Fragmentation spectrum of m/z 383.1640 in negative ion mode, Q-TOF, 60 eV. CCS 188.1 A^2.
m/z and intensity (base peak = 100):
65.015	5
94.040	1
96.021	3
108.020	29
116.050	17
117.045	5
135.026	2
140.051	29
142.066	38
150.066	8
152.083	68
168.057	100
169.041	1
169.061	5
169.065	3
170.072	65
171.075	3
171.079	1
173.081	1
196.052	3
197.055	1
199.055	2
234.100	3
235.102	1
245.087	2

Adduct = [M-H]-
Fragments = 170.072 C10H8N3-; 152.083 C7H10N3O-; 142.066 C10H8N-
Formula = C19H21FN6O2
Groups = amide; benzene ring; pyrazole; aryl fluoride
Smiles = O=C(Cn1nc2n(c1=O)CCCCC2)Nc1ccnn1Cc1ccccc1F
